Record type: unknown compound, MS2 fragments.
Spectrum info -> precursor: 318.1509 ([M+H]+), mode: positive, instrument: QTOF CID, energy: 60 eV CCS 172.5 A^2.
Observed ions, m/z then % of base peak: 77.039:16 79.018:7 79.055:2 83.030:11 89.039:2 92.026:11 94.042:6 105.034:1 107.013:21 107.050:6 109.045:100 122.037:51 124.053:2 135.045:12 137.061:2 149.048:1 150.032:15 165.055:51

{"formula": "C18H20FNO3", "groups": "amide, methoxy, benzene ring, aryl fluoride", "smiles": "COc1ccc(C(=O)NC(C)Cc2ccccc2F)c(OC)c1"}
